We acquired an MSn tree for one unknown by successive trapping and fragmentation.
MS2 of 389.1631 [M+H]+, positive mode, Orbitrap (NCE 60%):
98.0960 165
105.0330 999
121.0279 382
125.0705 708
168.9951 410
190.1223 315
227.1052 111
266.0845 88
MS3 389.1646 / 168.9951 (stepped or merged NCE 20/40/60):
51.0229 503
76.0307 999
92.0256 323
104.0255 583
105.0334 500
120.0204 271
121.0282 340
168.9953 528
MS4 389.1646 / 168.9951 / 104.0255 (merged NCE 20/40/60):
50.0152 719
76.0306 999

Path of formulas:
C19H25N4O3S+, minus C12H20N4 gives C7H5O3S+, minus HO2S gives C7H4O+
{"formula": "C19H24N4O3S", "name": "3-(azepan-1-ylsulfonyl)-N-(4,6-dimethylpyrimidin-2-yl)benzamide", "smiles": "Cc1cc(C)nc(NC(=O)c2cccc(S(=O)(=O)N3CCCCCC3)c2)n1"}
